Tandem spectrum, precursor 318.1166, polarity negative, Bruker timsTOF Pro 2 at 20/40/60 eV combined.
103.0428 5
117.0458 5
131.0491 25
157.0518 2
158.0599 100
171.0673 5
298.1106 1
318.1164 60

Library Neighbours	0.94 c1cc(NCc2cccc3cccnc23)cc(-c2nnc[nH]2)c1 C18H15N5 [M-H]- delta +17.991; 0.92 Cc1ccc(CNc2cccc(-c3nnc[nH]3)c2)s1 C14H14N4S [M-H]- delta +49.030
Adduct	[M-H]-
Candidate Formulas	C18H14FN5 (+1.7 ppm), C17H19ClFN3 (-4.0 ppm), C8H20F2N5O4P (+5.6 ppm), C13H17N7OS (+7.4 ppm), C11H19FN5O3P (+9.2 ppm); 40 CHNOPSFCl formulas within 10 ppm
Formula	C18H14FN5
Fragments	171.0673 C9H7N4-; 158.0599 C8H6N4-
Groups	aniline nitrogen; benzene ring; pyridine; aryl fluoride
Smiles	Fc1cc(CNc2cccc(-c3nnc[nH]3)c2)c2ncccc2c1
